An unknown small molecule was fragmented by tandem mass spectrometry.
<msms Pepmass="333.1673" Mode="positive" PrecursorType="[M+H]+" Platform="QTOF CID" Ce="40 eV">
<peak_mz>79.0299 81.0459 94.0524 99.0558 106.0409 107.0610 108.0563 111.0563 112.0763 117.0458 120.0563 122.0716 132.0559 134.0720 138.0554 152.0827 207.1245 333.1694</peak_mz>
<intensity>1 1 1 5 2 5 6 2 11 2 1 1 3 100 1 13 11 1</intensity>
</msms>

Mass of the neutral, [M+H]+ basis: 333.1673 - 1.0073 = 332.1600 Da
Of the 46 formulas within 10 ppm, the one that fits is C15H20N6O3 (+1.0 ppm, RDBE 9).
Here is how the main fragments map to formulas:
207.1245 C10H15N4O+, loss of C5H6N2O2
152.0827 C7H10N3O+, loss of C8H11N3O2
134.0720 C7H8N3+, loss of C8H13N3O3
132.0559 C7H6N3+, loss of C8H15N3O3
112.0763 C6H10NO+, loss of C9H11N5O2
108.0563 C5H6N3+, loss of C10H15N3O3
107.0610 C6H7N2+, loss of C9H14N4O3
99.0558 C4H7N2O+, loss of C11H14N4O2
Rough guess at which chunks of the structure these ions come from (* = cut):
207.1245 *CN1CCOC(CNc2cccnn2)C1
134.0720 *CC(*)CNc1cccnn1
132.0559 *CC(*)CNc1cccnn1
112.0763 *CC1CN(C*)CCO1
It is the C15H20N6O3 compound drawn as Cc1cc(NC(=O)CN2CCOC(CNc3cccnn3)C2)no1.
